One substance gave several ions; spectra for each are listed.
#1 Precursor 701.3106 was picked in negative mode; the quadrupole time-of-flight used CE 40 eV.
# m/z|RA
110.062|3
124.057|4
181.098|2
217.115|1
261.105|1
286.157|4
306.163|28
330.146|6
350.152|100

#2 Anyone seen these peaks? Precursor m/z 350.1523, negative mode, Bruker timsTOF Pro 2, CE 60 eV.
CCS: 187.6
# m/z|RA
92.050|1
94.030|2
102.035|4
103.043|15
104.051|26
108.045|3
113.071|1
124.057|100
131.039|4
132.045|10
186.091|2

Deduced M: 351.1589 from 701.3106 as [2M-H]-; 351.1596 from 350.1523 as [M-H]-.
1. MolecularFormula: C17H22FN3O4
2. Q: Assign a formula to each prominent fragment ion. from the [2M-H]- precursor, 350.152 C17H21FN3O4-, 330.146 C17H20N3O4-, 124.057 C7H7FN-, 110.062 C6H8NO-
3. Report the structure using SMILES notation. Cc1cc(F)c(NC(=O)C2CCN(C(=O)N(C)C)CC2)cc1C(=O)O
